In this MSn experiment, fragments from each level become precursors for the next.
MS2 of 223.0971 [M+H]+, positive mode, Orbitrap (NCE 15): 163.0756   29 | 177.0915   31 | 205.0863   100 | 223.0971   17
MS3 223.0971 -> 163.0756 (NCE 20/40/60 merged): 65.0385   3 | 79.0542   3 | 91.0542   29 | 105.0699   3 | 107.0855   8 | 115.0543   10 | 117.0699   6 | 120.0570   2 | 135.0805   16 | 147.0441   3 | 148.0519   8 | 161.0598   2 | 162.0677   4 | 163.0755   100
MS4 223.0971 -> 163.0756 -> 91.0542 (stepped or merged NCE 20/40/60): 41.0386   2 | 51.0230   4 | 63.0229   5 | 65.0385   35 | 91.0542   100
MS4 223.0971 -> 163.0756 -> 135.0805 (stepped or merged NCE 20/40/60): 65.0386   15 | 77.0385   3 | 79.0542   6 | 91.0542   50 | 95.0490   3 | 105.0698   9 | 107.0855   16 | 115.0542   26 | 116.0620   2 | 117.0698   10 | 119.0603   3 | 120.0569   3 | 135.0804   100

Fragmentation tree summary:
C12H15O4+ -(C2H4O2)-> C10H11O2+ -(C3H4O2)-> C7H7+
C12H15O4+ -(C2H4O2)-> C10H11O2+ -(CO)-> C9H11O+
{"formula": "C12H14O4", "smiles": "CC1=CC2=C(C)C(=O)C(C)(O)C(O)C2=CO1"}
